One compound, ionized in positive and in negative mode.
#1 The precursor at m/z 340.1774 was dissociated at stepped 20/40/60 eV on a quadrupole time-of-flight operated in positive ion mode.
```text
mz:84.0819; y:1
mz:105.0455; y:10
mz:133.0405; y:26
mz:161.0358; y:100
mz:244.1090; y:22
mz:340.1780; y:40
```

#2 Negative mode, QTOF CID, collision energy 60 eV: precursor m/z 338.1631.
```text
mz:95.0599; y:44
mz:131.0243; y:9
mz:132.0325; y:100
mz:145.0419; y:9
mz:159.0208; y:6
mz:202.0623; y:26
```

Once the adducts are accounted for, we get 339.1701 from 340.1774 as [M+H]+, 339.1704 from 338.1631 as [M-H]-.
{"formula": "C18H21N5O2", "fragments": "from the [M+H]+ precursor, 244.1090 C13H14N3O2+, 161.0358 C8H5N2O2+, 133.0405 C7H5N2O+, 105.0455 C6H5N2+", "smiles": "CCc1nccn1C1CCCN(C(=O)c2ccc3[nH]c(=O)[nH]c3c2)C1"}
